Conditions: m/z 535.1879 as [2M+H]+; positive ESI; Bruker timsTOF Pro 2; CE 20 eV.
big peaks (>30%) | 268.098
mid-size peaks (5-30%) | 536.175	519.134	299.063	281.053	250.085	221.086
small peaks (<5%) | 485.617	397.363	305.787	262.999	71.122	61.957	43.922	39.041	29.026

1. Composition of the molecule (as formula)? C13H14FNO4
2. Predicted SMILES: c1(F)cc(CC(=O)NC2(C(=O)O)CC2)ccc1OC
